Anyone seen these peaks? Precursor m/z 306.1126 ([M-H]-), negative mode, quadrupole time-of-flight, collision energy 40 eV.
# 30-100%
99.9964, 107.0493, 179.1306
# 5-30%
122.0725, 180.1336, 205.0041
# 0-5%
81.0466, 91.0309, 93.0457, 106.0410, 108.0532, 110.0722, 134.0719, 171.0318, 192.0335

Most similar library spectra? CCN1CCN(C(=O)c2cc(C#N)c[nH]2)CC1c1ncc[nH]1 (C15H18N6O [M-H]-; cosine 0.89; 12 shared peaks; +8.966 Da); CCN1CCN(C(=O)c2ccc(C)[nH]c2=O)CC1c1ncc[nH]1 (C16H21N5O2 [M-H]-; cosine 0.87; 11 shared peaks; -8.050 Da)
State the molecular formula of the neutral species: C14H18ClN5O
Sum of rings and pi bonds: 8
What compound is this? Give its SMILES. CCN1CCN(C(=O)c2cc(Cl)c[nH]2)CC1c1ncc[nH]1
